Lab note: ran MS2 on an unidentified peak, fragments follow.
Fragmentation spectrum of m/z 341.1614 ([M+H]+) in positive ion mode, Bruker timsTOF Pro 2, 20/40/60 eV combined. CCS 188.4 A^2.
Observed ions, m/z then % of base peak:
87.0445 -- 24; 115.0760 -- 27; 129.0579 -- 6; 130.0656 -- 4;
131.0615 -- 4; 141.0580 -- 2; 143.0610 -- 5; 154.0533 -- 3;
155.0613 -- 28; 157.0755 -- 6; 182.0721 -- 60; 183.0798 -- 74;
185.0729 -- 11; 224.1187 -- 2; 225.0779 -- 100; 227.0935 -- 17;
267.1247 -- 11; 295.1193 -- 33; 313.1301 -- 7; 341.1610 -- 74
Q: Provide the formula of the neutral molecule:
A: C18H20N4O3
Q: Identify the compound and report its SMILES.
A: CCOC1(c2nnc(-c3cnn(-c4ccccc4C)c3)o2)CCOC1
